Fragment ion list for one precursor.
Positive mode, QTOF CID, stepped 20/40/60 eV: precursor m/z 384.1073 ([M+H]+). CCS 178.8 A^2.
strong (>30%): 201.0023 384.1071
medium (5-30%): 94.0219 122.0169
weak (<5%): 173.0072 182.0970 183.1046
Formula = C21H18FNO3S
Smiles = CN(C(=O)c1cc(S(C)(=O)=O)ccc1F)c1ccccc1-c1ccccc1
